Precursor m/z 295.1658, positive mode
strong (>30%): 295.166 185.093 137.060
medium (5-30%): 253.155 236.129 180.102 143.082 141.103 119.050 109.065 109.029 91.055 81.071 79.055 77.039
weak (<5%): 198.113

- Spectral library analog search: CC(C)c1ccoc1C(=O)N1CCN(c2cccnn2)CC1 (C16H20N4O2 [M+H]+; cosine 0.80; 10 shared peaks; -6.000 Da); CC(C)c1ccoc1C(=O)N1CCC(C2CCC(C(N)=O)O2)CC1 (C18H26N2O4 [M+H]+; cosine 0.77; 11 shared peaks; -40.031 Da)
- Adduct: [M+H]+
- Possible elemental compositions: C15H22N2O4 (+1.9 ppm), C12H23FN2O5 (-2.0 ppm), C15H23ClN4 (-8.8 ppm); 21 CHNOPSFCl formulas within 10 ppm
- Molecular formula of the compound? C15H22N2O4
- What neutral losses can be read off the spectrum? C2H2O (ketene) to 253.155
- Determine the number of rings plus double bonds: 6
- In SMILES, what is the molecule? CC(=O)NCC1CN(C(=O)c2occc2C(C)C)CCO1
- What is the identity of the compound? N-({4-[3-(propan-2-yl)furan-2-carbonyl]morpholin-2-yl}methyl)acetamide
- Instrument: Bruker timsTOF Pro 2
- Energy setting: 20/40/60 eV combined
- Collision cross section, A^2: 167.7
